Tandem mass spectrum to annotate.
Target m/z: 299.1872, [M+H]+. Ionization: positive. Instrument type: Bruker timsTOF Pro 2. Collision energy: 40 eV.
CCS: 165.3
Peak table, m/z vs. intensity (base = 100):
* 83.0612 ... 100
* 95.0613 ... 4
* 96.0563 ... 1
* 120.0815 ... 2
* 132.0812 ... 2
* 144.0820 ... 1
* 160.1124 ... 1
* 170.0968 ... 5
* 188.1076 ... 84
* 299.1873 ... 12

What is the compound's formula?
C17H22N4O
Inferred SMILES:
c1ncc(CNC(C)c2ccc(N3CCCC3=O)cc2)n1C
